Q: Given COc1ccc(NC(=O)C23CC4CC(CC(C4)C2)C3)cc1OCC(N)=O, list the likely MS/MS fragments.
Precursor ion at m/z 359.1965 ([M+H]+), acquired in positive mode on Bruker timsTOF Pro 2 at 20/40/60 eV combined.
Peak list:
# s, 30-100%
135.117 359.197
# m, 5-30%
93.070 107.086 302.175 314.175
# w, 0-5%
79.055 299.152
CCS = 189.2
